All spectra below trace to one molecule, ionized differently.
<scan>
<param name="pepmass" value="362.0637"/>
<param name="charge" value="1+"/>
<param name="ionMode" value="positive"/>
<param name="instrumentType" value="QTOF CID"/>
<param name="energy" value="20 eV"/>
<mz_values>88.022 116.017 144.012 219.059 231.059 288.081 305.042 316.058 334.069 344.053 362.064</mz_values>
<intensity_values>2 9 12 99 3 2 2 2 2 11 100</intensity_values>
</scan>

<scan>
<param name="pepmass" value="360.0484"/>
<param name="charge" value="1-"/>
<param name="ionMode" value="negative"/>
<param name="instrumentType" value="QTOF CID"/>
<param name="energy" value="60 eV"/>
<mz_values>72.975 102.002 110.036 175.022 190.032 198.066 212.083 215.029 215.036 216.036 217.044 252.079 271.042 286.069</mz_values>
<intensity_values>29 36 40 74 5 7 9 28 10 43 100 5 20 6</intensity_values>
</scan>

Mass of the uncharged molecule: 361.0564 from 362.0637 as [M+H]+; 361.0557 from 360.0484 as [M-H]-.
Proposed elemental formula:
C16H15N3O3S2
Exercise: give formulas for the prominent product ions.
from the [M-H]- precursor, 286.069 C14H12N3O2S-, 215.029 C11H7N2OS-, 102.002 C3H4NOS-, 72.975 C2HOS-
Putative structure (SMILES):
O=C(CN1CSCC1=O)Nc1nc(-c2ccc3c(c2)CCO3)cs1
